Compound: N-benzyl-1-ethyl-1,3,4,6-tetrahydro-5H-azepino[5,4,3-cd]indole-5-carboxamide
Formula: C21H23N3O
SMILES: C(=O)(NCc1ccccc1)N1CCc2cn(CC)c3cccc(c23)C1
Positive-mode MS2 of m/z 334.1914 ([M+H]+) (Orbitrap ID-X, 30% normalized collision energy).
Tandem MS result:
strong (>30%): 227.1179 172.1120 201.1384
medium (5-30%): 184.1120 174.1276 334.1918 292.1824 133.0644 163.0865 256.0743 317.1647
weak (<5%): 169.1334 274.1591 100.0753 158.0963 91.0539
